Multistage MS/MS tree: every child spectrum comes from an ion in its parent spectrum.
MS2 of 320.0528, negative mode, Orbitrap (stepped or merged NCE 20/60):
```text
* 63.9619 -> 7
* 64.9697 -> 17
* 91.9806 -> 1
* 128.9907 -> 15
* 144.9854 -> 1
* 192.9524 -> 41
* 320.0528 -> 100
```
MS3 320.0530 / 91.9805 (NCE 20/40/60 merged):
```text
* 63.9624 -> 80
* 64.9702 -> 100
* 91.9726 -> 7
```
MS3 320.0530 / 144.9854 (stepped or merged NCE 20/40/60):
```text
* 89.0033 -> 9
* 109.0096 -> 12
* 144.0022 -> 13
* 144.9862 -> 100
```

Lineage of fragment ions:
C13H16ClFNO3S-, minus C12H14ClFO gives CH2NO2S-
Adduct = [M-H]-
Formula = C13H17ClFNO3S
Smiles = CC1(CNS(=O)(=O)c2ccc(F)c(Cl)c2)CCOCC1
Name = 3-CHLORO-4-FLUORO-N-[(4-METHYLOXAN-4-YL)METHYL]BENZENE-1-SULFONAMIDE
